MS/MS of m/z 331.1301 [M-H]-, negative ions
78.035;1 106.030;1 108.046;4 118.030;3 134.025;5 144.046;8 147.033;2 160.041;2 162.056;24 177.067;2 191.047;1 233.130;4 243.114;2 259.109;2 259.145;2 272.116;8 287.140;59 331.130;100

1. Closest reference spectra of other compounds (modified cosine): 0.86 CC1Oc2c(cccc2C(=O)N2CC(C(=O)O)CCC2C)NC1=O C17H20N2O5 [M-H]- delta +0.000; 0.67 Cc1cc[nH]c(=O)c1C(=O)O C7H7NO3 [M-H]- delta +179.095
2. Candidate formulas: C17H20N2O5 (+0.5 ppm), C12H20F4N2O4 (+4.4 ppm), C13H16N8O3 (+8.6 ppm); 63 CHNOPSFCl formulas within 10 ppm
3. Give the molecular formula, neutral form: C17H20N2O5
4. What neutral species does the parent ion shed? CO2 (carbon dioxide) to 287.140
5. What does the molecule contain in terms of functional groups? carboxylic acid; amide; lactam; benzene ring; piperidine
6. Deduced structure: CC1Oc2c(cccc2C(=O)N2CCCC(C)(C(=O)O)C2)NC1=O
7. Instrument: Bruker timsTOF Pro 2
8. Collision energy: stepped 20/40/60 eV
9. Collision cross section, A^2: 173.8
